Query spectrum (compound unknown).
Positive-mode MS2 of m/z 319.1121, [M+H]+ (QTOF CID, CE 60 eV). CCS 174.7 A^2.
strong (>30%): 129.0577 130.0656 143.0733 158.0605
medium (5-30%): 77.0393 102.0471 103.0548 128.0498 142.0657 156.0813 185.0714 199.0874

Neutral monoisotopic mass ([M+H]+): 319.1121 - 1.0073 = 318.1048 Da
65 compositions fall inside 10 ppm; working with C16H18N2O3S (+3.2 ppm; RDBE 9).
Major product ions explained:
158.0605 C10H8NO+, loss of C6H11NO2S
130.0656 C9H8N+, loss of C7H11NO3S
129.0577 C9H7N+, loss of C7H12NO3S
128.0498 C9H6N+, loss of C7H13NO3S
77.0393 C6H5+, loss of C10H14N2O3S; phenyl
Pieces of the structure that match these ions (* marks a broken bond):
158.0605 *C(=O)c1cccc2cnccc12
130.0656 *c1cccc2cnccc12
129.0577 *c1cccc2cnccc12
128.0498 *c1cccc2cnccc12
Taken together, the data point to CC1CCS(=O)(=O)CCN1C(=O)c1cccc2cnccc12 (C16H18N2O3S).
